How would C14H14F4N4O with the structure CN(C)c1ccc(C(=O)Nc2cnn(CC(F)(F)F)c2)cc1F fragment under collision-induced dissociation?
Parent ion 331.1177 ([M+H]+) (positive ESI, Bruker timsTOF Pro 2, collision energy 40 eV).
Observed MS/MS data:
strong (>30%): 166.067 [C9H9FNO+]
medium (5-30%): 138.072 [C8H9FN+] 152.051 [C8H7FNO+]
weak (<5%): 109.045 [C7H6F+] 123.048
